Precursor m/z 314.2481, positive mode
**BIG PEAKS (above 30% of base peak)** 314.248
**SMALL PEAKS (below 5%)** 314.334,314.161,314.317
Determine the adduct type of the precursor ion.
[M+H]+
Determine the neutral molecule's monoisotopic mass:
313.2406
Molecular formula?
C21H31NO
Parent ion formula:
C21H32NO+
Instrument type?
Orbitrap ID-X
Which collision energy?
NCE 20%
